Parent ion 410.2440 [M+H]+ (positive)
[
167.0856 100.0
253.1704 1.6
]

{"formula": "C24H31N3O3", "smiles": "CCC(C)C(NC(=O)N1CCN(C(c2ccccc2)c2ccccc2)CC1)C(=O)O", "instrument": "Orbitrap ID-X", "collision_energy": "15% (normalized)"}
